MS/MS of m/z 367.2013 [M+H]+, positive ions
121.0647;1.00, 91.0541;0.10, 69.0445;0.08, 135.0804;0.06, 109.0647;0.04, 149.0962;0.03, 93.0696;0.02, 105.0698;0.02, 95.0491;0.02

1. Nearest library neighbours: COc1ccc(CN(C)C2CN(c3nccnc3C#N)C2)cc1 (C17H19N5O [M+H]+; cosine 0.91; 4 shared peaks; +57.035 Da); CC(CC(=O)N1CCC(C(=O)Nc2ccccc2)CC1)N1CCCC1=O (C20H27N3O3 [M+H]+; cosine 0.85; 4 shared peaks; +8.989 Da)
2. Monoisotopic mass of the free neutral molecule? 366.1943
3. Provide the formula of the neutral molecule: C22H26N2O3
4. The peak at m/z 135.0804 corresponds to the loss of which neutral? C13H16N2O2
5. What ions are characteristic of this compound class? 121.0647 = methoxybenzyl; 91.0541 = benzyl/tropylium
6. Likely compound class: Benzene and substituted derivatives / Benzylethers
7. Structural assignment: C(CCOC(Cn1ccnc1)c1ccc(OC)cc1)c1ccc(OC)cc1
8. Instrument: Orbitrap ID-X
9. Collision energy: 60% (normalized)
